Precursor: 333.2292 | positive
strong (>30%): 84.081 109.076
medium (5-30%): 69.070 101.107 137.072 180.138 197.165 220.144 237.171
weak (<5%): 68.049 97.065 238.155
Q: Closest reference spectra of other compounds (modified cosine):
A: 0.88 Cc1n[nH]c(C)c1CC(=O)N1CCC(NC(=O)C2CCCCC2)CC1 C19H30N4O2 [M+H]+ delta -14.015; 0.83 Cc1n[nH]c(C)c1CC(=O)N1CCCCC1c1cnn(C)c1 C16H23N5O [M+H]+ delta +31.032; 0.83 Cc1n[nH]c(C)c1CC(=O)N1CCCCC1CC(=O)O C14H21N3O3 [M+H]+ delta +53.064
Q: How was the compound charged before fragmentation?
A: [M+H]+
Q: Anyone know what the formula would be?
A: C18H28N4O2
Q: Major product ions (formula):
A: 237.171 C12H21N4O+; 220.144 C12H18N3O+; 197.165 C11H21N2O+; 137.072 C7H9N2O+; 109.076 C6H9N2+; 101.107 C5H13N2+; 84.081 C5H10N+; 69.070 C5H9+
Q: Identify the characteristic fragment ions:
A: 84.081 = tetrahydropyridinium (piperidine type)
Q: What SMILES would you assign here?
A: C(=O)(NC1CCCN(C(=O)Cc2c(C)n[nH]c2C)C1)C1CCCC1
Q: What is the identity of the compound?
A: N-[(3R)-1-[2-(3,5-dimethyl-1H-pyrazol-4-yl)acetyl]piperidin-3-yl]cyclopentanecarboxamide
Q: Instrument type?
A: Bruker timsTOF Pro 2
Q: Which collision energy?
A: 40 eV
Q: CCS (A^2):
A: 185.5
